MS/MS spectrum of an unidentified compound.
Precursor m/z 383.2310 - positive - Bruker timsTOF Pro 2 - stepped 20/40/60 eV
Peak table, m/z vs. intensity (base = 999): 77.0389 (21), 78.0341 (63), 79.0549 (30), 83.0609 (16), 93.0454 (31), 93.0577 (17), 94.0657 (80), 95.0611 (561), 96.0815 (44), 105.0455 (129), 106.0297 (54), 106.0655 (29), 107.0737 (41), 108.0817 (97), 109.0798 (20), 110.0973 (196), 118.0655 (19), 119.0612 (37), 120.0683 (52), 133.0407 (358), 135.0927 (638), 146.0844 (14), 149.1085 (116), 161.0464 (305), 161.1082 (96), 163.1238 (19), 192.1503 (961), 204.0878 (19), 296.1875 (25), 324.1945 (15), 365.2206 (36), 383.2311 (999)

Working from [M+H]+: M = 383.2310 - 1.0073 = 382.2237 Da.
For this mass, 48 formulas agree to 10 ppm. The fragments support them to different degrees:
C16H27FN8O2 -1.0 ppm, 100%
C19H26N8O +2.0 ppm, 100%
C17H31N6O2P -2.3 ppm, 97%
C18H30N4O5 +5.5 ppm, 92%
C16H30N8OS -6.8 ppm, 98%
Tie-break: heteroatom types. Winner C19H26N8O (+2.0 ppm, RDBE 11); runner-up C16H27FN8O2 needs more element kinds.
Peak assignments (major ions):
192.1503 C11H18N3+, loss of C8H9N5O
161.0464 C7H5N4O+, loss of C12H22N4
135.0927 C8H11N2+, loss of C11H16N6O
110.0973 C7H12N+, loss of C12H15N7O
95.0611 C5H7N2+, loss of C14H20N6O
Substructure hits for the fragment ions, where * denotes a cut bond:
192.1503 *CC1CCCN(C)C1c1cnn(C)c1
161.0464 *C(=O)c1cnc2c(c1)nnn2C
110.0973 *CC1CCCN(C)C1*
95.0611 *C(*)c1cnn(C)c1
It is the C19H26N8O compound drawn as CN(CC1CCCN(C)C1c1cnn(C)c1)C(=O)c1cnc2c(c1)nnn2C.
Record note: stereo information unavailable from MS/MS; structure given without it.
